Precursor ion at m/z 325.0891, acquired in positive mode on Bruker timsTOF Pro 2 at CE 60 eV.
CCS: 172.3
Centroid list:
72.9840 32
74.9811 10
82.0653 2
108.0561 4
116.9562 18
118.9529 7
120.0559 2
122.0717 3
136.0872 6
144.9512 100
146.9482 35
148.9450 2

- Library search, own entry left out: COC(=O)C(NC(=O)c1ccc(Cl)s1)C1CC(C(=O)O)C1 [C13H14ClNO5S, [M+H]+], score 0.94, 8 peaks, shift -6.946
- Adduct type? [M+H]+
- Give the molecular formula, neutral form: C14H17ClN4OS
- Precursor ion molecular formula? C14H18ClN4OS+
- Which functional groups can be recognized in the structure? amide, piperidine, thiophene, aryl chloride
- Proper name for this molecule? 1-(5-chlorothiophene-2-carbonyl)-4-(4-ethyl-4H-1,2,4-triazol-3-yl)piperidine
- Tentative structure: CCn1cnnc1C1CCN(C(=O)c2ccc(Cl)s2)CC1
